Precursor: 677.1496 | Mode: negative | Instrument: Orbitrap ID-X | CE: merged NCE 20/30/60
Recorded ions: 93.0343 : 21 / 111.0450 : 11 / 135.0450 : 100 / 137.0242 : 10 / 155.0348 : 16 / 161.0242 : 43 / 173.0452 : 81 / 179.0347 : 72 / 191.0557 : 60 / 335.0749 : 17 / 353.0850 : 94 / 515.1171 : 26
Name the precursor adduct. [M-H]-
MolecularFormula: C34H30O15
Is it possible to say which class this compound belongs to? Organooxygen compounds / Alcohols and polyols
Anyone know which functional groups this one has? carboxylic acid; ester; phenol; alcohol; benzene ring
Tentative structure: c1(C=CC(=O)OC2CC(O)(C(=O)O)CC(OC(=O)C=Cc3ccc(O)c(O)c3)C2OC(=O)C=Cc2ccc(O)c(O)c2)ccc(O)c(O)c1
Assigned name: 3,4,5-tricaffeoylquinic acid
Where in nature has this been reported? Ipomoea batatas, Artemisia annua
